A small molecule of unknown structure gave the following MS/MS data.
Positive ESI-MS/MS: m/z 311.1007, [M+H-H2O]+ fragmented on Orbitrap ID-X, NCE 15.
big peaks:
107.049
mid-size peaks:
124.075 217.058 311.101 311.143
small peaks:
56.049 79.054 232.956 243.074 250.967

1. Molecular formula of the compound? C15H15F3N2O3
2. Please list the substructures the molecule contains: alcohol; urea; benzene ring; furan; trifluoromethyl
3. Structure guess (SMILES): O=C(NCCC(O)c1ccco1)Nc1ccc(C(F)(F)F)cc1
